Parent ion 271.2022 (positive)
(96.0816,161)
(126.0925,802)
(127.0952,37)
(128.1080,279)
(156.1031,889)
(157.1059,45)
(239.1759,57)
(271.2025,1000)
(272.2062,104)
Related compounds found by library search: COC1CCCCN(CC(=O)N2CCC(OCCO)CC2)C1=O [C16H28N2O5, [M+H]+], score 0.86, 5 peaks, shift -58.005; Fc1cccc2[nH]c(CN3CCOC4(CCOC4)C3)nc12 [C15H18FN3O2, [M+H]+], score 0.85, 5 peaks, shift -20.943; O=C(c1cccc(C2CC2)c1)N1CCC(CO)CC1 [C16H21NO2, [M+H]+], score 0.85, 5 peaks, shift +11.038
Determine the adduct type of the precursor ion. [M+H]+
Empirical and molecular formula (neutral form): C14H26N2O3
Identify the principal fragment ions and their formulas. 239.1759 C13H23N2O2+, 156.1031 C8H14NO2+, 128.1080 C7H14NO+, 126.0925 C7H12NO+, 96.0816 C6H10N+
Neutral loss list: CH4O (methanol) to 239.1759
What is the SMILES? COCCC1(C(=O)N2CCOC(C)(C)C2)CCNC1
Which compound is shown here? 4-[3-(2-methoxyethyl)pyrrolidine-3-carbonyl]-2,2-dimethylmorpholine
MS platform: Bruker timsTOF Pro 2
Energy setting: 20 eV
CCS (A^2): 164.7
